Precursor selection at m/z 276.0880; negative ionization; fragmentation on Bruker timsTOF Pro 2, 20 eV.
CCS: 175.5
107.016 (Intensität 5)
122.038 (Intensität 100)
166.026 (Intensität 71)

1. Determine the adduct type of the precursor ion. [M-H]-
2. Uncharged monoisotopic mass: 277.0950
3. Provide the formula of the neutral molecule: C14H15NO5
4. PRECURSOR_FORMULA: C14H14NO5-
5. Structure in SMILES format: COc1cc(C(=O)O)ccc1OCc1nc(C)c(C)o1
